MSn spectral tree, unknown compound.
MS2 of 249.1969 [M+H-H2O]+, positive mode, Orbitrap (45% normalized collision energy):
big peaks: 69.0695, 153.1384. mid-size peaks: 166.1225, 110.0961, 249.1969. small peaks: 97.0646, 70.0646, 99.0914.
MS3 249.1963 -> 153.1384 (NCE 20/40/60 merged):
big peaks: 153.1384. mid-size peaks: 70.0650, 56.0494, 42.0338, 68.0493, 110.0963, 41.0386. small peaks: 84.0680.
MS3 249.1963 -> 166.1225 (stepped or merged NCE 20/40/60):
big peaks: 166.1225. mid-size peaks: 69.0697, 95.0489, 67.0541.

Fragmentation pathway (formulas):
C15H25N2O+ -(C6H8O)-> C9H17N2+
C15H25N2O+ -(C5H9N)-> C10H16NO+
Q: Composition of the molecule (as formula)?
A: C15H26N2O2
Q: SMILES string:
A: O=C(C1CCCC1)N1CCN(CC(O)C2CC2)CC1
